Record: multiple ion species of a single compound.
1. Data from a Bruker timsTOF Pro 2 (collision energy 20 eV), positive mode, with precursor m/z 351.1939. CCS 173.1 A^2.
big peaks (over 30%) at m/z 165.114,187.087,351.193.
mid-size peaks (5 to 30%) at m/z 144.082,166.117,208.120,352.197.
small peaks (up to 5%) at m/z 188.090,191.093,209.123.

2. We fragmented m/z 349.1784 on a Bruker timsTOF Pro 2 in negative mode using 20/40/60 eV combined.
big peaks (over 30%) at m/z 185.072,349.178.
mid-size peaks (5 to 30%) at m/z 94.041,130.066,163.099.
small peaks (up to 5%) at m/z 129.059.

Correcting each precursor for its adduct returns 350.1866 from 351.1939 as [M+H]+; 350.1857 from 349.1784 as [M-H]-.
{"formula": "C19H22N6O", "fragments": "from the [M-H]- precursor, 185.072 C11H9N2O-; 163.099 C8H11N4-; 130.066 C9H8N-; 129.059 C9H7N-; 94.041 C4H4N3-", "smiles": "O=C(NCCc1cc2ccccc2[nH]1)N1CCN(c2cccnn2)CC1"}
